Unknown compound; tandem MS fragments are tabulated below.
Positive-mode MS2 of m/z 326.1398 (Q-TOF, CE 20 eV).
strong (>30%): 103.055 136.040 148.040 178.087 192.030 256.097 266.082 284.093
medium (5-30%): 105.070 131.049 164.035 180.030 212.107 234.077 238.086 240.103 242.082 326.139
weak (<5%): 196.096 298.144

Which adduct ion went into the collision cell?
[M+H]+
Observed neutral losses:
C3H6 (propene) to 284.093
What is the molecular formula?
C19H19NO4
Elucidated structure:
CC(C)Oc1ccc(C(=O)O)cc1NC(=O)C1Cc2ccccc21
